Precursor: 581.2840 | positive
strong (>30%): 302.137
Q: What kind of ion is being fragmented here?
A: [2M+Na]+
Q: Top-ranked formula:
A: C15H21NO4
Q: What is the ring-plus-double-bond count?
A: 6
Q: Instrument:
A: Bruker timsTOF Pro 2
Q: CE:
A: 20 eV
Q: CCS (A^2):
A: 239.3
